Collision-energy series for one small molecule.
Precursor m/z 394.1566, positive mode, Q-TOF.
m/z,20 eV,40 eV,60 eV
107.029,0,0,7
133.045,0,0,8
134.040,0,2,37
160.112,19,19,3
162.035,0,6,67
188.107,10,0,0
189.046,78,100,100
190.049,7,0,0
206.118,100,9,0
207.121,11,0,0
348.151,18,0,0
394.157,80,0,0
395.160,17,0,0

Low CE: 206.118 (C12H16NO2+) most intense. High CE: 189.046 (C10H6FN2O+) most intense.
What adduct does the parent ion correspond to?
[M+H]+
Interpreted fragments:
348.151 C21H19FN3O+, 206.118 C12H16NO2+, 189.046 C10H6FN2O+, 160.112 C11H14N+
Molecular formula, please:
C22H20FN3O3
Canonical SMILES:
C1(C(=O)O)(c2ccccc2)CCN(C(=O)c2c[nH]nc2-c2ccc(F)cc2)CC1
